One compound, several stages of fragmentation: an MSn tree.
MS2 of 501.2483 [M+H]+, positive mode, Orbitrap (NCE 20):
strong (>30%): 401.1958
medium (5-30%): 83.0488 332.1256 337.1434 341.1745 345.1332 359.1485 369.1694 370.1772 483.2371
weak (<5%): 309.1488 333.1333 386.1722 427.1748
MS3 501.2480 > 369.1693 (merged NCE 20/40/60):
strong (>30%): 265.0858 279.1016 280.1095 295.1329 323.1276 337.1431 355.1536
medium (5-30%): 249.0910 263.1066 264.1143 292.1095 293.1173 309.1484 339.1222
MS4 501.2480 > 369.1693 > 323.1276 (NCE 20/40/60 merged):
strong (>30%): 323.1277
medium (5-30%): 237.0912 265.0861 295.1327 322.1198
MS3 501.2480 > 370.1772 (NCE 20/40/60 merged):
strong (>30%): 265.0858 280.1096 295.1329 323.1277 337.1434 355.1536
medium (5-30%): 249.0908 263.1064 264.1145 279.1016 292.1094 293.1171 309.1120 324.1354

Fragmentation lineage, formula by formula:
C28H37O8+ -(C6H12O3)-> C22H25O5+ -(C2H6O)-> C20H19O4+
C28H37O8+ -(C6H11O3)-> C22H26O5+
Q: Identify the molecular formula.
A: C28H36O8
Q: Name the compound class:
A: Phenylpropanoids and polyketides > Tannins
Q: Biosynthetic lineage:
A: Shikimates and Phenylpropanoids; Lignans; Dibenzocyclooctadienes lignans
Q: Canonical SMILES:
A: CC=C(C)C(=O)Oc1c(OC)c(OC)cc2c1-c1c(cc(OC)c(OC)c1OC)CC(C)(O)C(C)C2
